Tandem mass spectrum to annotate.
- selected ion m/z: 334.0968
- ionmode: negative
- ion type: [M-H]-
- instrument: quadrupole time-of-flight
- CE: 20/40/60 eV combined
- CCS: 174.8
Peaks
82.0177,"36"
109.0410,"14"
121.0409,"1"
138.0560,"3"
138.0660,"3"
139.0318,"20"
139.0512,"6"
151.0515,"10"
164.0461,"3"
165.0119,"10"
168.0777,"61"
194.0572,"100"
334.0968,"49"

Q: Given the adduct [M-H]-, what is the neutral mass? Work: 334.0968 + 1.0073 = 335.1041 Da.
Formula: C16H18ClN3O3, +1.2 ppm, RDBE 9 (one of 72 candidates at 10 ppm).
Interpreting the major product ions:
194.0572 C8H8N3O3-, loss of C8H9Cl
168.0777 C7H10N3O2-, loss of C9H7ClO
165.0119 C9H6ClO-, loss of C7H11N3O2
151.0515 C7H7N2O2-, loss of C9H10ClNO
139.0512 C6H7N2O2-, loss of C10H10ClNO
139.0318 C8H8Cl-, loss of C8H9N3O3
109.0410 C5H5N2O-, loss of C11H12ClNO2
Cleavage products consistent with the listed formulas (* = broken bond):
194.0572 *C(=O)NC1COCC1Oc1cn[nH]c1
168.0777 *NC1COCC1Oc1cn[nH]c1
165.0119 *C(=O)Cc1cccc(C)c1Cl
151.0515 *C1COCC1Oc1cn[nH]c1
We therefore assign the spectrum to Cc1cccc(CC(=O)NC2COCC2Oc2cn[nH]c2)c1Cl, a compound of formula C16H18ClN3O3.
